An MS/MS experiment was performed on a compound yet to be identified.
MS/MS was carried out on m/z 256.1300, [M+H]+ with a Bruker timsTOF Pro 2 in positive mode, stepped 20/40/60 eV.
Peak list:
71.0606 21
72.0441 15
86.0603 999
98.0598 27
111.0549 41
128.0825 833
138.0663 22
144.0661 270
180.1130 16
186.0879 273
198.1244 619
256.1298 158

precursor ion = C11H18N3O4+
fragments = 198.1244 C9H16N3O2+, 128.0825 C5H10N3O+, 86.0603 C4H8NO+
formula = C11H17N3O4
smiles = CC(C)c1nc(C2CN(C(=O)CO)CCO2)no1
name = 2-hydroxy-1-{2-[5-(propan-2-yl)-1,2,4-oxadiazol-3-yl]morpholin-4-yl}ethan-1-one
